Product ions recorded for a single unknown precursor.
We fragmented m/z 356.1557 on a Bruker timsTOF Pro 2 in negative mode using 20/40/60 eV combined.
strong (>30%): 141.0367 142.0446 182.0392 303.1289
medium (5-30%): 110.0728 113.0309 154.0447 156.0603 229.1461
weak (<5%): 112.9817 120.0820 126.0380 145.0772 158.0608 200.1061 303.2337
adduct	[M-H]-
neutral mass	357.1623
formula	C18H23N5OS
rdbe	10
name	N-(2-cyanoethyl)-N-(3,5-dimethylphenyl)-2-[(5-propyl-4H-1,2,4-triazol-3-yl)sulfanyl]acetamide
smiles	CCCc1nnc(SCC(=O)N(CCC#N)c2cc(C)cc(C)c2)[nH]1
